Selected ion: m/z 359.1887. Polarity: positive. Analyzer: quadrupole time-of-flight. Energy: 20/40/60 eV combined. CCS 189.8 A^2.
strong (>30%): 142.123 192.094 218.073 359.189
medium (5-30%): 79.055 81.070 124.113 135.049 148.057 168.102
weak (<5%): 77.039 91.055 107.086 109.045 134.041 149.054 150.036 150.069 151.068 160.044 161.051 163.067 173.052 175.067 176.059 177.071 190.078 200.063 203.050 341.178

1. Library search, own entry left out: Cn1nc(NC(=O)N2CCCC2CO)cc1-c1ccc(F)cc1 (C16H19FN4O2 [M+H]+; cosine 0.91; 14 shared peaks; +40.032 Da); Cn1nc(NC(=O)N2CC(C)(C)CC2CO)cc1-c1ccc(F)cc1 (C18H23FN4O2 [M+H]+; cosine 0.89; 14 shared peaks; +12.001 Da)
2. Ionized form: [M+H]+
3. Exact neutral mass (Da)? 358.1805
4. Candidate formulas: C19H23FN4O2 (+2.6 ppm), C19H32ClO2P (-4.0 ppm), C16H24F6N2 (-8.2 ppm); 59 CHNOPSFCl formulas within 10 ppm
5. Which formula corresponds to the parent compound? C19H23FN4O2
6. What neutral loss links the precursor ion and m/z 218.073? C8H15NO
7. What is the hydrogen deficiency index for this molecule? 10
8. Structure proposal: Cn1nc(NC(=O)N2CC3(CCC3)CC2CO)cc1-c1ccc(F)cc1
